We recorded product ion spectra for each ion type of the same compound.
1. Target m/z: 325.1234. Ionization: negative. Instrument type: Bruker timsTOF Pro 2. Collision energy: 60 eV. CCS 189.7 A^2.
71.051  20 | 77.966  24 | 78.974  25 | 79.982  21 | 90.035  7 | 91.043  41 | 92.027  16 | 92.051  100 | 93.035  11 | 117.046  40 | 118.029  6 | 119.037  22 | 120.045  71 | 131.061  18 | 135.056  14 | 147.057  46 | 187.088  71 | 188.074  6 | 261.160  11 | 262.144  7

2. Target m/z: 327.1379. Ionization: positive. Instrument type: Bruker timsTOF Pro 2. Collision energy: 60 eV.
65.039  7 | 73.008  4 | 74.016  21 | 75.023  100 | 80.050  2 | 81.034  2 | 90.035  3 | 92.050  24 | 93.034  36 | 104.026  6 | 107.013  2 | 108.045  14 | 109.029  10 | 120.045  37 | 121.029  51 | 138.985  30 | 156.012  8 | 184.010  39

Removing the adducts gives 326.1307 from 325.1234 as [M-H]-; 326.1306 from 327.1379 as [M+H]+.
What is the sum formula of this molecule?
C15H22N2O4S
Peak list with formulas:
from the [M+H]+ precursor, 138.985 C6H3O2S+; 120.045 C7H6NO+; 92.050 C6H6N+; 75.023 C6H3+; 74.016 C6H2+
Any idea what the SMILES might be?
CC(C)COC1CCN(C(=O)c2ccc(S(N)(=O)=O)cc2)C1
